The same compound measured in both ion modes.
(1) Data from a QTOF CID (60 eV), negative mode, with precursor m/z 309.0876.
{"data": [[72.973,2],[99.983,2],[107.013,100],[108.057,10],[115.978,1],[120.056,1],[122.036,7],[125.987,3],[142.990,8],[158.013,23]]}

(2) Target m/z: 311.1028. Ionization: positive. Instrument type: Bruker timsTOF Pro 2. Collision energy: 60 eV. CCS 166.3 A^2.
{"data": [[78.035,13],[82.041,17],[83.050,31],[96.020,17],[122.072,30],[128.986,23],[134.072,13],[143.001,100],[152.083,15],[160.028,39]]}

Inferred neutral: 310.0949 from 309.0876 as [M-H]-, 310.0955 from 311.1028 as [M+H]+
Formula: C12H15ClN6O2
Fragments: from the [M-H]- precursor, 158.013 C5H5ClN3O-, 122.036 C5H4N3O-, 108.057 C5H6N3-
Smiles: COc1ncc(Cl)c(NCC2CCOC2c2ncn[nH]2)n1
